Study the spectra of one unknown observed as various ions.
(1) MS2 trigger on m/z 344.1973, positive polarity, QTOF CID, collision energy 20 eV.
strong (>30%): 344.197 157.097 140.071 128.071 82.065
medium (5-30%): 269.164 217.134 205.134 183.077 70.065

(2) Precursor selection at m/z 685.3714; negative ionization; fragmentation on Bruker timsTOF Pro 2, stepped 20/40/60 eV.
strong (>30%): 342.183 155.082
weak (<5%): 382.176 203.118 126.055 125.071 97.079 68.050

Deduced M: 343.1900 from 344.1973 as [M+H]+, 343.1893 from 685.3714 as [2M-H]-.
FORMULA	C19H25N3O3
FRAGMENTS	from the [2M-H]- precursor, 342.183 C19H24N3O3-, 203.118 C12H15N2O-, 155.082 C7H11N2O2-, 126.055 C6H8NO2-, 68.050 C4H6N-
NAME	3-oxo-N-[(3-phenylcyclobutyl)methyl]-1-oxa-4,8-diazaspiro[4.5]decane-8-carboxamide
SMILES	O=C1COC2(CCN(C(=O)NCC3CC(c4ccccc4)C3)CC2)N1
